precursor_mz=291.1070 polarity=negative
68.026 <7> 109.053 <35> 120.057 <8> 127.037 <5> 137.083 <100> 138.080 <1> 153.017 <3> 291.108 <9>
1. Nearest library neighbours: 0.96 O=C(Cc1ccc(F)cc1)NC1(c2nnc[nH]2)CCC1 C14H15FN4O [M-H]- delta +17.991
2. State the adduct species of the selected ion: [M-H]-
3. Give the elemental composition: C14H14F2N4O
4. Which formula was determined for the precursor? C14H13F2N4O-
5. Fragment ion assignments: 137.083 C6H9N4-; 127.037 C7H5F2-; 120.057 C6H6N3-; 68.026 C2H2N3-
6. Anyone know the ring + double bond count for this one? 9
7. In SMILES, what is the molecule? c1(C2(NC(=O)Cc3cccc(F)c3F)CCC2)nnc[nH]1
8. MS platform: Bruker timsTOF Pro 2
9. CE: stepped 20/40/60 eV
10. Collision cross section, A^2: 168.2
